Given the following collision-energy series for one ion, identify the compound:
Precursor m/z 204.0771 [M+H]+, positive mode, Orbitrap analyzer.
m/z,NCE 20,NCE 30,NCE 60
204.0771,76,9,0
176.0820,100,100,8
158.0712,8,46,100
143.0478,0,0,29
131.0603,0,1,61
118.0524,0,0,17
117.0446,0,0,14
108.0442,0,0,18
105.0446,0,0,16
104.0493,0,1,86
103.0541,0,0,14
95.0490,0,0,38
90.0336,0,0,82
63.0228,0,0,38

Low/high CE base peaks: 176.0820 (C9H10N3O+) / 158.0712 (C9H8N3+).
formula: C10H9N3O2
smiles: Cn1cc(-c2ccc(C(=O)O)nc2)cn1
